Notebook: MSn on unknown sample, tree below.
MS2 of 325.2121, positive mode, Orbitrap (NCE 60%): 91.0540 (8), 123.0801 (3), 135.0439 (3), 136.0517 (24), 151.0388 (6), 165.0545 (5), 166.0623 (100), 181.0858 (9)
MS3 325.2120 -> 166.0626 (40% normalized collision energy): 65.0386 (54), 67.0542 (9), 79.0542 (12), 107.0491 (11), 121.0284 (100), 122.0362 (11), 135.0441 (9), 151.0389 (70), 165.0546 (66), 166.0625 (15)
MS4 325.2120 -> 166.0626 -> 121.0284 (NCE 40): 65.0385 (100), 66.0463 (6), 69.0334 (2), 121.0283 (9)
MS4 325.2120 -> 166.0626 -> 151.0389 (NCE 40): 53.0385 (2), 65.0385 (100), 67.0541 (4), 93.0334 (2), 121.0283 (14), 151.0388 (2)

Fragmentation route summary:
C17H29N2O4+ -(C8H19N2O)-> C9H10O3+ -(C2H5O)-> C7H5O2+
C17H29N2O4+ -(C8H19N2O)-> C9H10O3+ -(CH3)-> C8H7O3+
Adduct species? [M+H]+. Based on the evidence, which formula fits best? C17H28N2O4. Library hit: N-[3-(4-morpholinyl)propyl]-N-(2,3,4-trimethoxybenzyl)amine. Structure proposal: COc1ccc(CNCCCN2CCOCC2)c(OC)c1OC.
